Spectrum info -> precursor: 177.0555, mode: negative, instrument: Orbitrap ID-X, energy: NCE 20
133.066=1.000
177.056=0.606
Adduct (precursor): [M-H]-
Candidate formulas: C8H12F2S (0.0 ppm), C10H10O3 (-1.2 ppm), C5H11ClN4O (+3.6 ppm)
Neutral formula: C10H10O3
Which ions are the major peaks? 133.066 C9H9O-
Biosynthetic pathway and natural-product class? Polyketides > Cyclic polyketides > Phthalide derivatives
Tentative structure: CCC1OC(=O)c2cc(O)ccc21
Annotated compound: 3-ethyl-6-hydroxyphthalide
Occurrence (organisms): Curvularia lunata
